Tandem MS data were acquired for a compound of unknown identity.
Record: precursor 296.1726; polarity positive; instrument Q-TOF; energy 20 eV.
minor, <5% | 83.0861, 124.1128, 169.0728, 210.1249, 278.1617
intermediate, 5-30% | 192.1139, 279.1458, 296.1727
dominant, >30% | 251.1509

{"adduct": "[M+H]+", "neutral_mass": "295.1644", "formula": "C13H21N5O3", "rdbe": "6", "groups": "amide; alcohol", "smiles": "Cc1c(C(=O)NCC(O)C(N)=O)nnn1CC1CCCC1"}
